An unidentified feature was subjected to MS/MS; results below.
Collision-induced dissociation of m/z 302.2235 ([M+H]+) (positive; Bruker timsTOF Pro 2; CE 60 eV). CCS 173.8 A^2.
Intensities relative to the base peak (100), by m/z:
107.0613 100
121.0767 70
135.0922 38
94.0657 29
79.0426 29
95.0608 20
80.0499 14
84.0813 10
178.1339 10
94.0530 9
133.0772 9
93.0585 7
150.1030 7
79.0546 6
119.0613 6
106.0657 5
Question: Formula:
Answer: C18H27N3O
Question: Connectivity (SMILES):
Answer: C1CCN(c2ccncc2)CCN1C(=O)C1CC1CC(C)C
Question: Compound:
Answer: rac-1-[(1R,2R)-2-(2-methylpropyl)cyclopropanecarbonyl]-4-(pyridin-4-yl)-1,4-diazepane
